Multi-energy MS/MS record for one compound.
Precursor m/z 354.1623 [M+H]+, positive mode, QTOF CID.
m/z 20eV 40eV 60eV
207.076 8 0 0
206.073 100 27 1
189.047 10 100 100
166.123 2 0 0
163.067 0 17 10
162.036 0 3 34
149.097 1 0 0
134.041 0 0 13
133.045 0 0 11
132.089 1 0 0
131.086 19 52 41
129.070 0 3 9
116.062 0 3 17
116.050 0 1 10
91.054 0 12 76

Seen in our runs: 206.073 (C10H9FN3O+) tops the low-energy scan, 189.047 (C10H6FN2O+) tops the high-energy scan.
Product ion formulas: 206.073 C10H9FN3O+; 189.047 C10H6FN2O+; 163.067 C9H8FN2+; 131.086 C10H11+; 116.050 C8H6N+; 91.054 C7H7+. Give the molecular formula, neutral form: C20H20FN3O2. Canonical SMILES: O=C(NC(CCCO)c1ccccc1)c1c[nH]nc1-c1ccccc1F.
